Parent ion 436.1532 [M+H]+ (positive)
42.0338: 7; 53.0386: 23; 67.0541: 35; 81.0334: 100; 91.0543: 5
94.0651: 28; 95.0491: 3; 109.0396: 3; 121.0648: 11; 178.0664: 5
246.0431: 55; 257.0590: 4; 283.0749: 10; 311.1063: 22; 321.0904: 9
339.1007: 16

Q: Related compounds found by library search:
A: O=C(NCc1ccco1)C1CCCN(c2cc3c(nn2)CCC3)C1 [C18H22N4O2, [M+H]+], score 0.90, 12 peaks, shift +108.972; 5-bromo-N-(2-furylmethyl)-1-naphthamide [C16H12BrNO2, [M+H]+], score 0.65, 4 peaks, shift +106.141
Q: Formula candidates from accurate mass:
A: C23H22ClN5O2 (-0.6 ppm), C16H21F4N7OS (-1.2 ppm), C20H23ClFN5O3 (-3.3 ppm); 97 CHNOPSFCl formulas within 5 ppm
Q: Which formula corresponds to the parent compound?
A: C23H22ClN5O2
Q: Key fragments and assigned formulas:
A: 339.1007 C18H16ClN4O+, 94.0651 C6H8N+, 81.0334 C5H5O+, 67.0541 C5H7+, 53.0386 C4H5+
Q: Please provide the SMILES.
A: O=C(NCc1ccco1)C1CCCN(c2nccn3nc(-c4ccccc4Cl)cc23)C1
Q: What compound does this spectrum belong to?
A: 1-[2-(2-CHLOROPHENYL)PYRAZOLO[1,5-A]PYRAZIN-4-YL]-N-[(FURAN-2-YL)METHYL]PIPERIDINE-3-CARBOXAMIDE
Q: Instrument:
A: Orbitrap ID-X
Q: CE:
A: NCE 60
